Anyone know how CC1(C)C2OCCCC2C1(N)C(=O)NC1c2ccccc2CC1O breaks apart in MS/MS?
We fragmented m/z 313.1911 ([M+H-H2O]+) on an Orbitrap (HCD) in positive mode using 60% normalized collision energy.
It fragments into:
181.1331 265
167.1177 955
164.1069 255
133.0643 999
120.0804 308
115.0538 321
112.0749 213
105.0695 864
103.0538 494
91.0538 317
79.0539 261
70.0648 763
